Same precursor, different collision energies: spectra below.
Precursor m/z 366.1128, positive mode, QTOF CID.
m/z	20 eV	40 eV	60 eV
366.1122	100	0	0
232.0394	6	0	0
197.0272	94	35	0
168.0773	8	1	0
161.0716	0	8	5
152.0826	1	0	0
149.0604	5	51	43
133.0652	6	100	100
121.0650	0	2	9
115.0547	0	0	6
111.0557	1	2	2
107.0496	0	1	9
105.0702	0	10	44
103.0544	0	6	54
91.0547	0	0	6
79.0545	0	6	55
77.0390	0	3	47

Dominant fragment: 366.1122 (C16H20N3O5S+) at low energy, 133.0652 (C9H9O+) at high energy.
Adduct: [M+H]+. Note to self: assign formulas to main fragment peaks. 197.0272 C9H9O3S+, 133.0652 C9H9O+, 105.0702 C8H9+, 103.0544 C8H7+, 79.0545 C6H7+, 77.0390 C6H5+. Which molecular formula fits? C16H19N3O5S. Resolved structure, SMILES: Cc1nnc(C2CN(S(=O)(=O)c3ccc4c(c3)CC(C)O4)CCO2)o1. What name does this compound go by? 2-(5-methyl-1,3,4-oxadiazol-2-yl)-4-[(2-methyl-2,3-dihydro-1-benzofuran-5-yl)sulfonyl]morpholine.
